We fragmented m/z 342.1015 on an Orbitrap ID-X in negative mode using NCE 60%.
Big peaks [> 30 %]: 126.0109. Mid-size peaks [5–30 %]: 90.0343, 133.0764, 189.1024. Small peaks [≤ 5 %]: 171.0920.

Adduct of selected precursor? [M-H]-. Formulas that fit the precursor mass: C18H18ClN3O2 (+0.1 ppm), C13H23F2NO3S2 (+0.1 ppm), C13H21ClF3N3S (-2.6 ppm), C16H17N5O2S (-4.4 ppm); 31 CHNOPSFCl formulas within 5 ppm. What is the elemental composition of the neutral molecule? C18H18ClN3O2. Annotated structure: O=C(Nc1cccc(N2CCCCC2=O)c1)Nc1ccccc1Cl.
